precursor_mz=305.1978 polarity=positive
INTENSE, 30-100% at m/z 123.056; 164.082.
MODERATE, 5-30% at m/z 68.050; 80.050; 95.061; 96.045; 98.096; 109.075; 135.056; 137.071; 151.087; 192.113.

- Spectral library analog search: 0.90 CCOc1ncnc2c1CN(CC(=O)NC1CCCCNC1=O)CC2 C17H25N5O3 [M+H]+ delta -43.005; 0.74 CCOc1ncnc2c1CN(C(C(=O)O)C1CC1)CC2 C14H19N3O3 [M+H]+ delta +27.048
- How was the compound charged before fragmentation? [M+H]+
- Candidate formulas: C16H24N4O2 (+2.0 ppm), C16H32OS2 (+3.5 ppm), C11H25ClN8 (+4.8 ppm), C11H24F4N4O (+6.2 ppm); 12 CHNOPSFCl formulas within 10 ppm
- Which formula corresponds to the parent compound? C16H24N4O2
- Can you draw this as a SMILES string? CCOc1ncnc2c1CN(CC(=O)NC1CCCC1)CC2
- Name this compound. N-cyclopentyl-2-{4-ethoxy-5H,6H,7H,8H-pyrido[4,3-d]pyrimidin-6-yl}acetamide
- Instrument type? Bruker timsTOF Pro 2
- Which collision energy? 60 eV
- CCS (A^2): 182.6
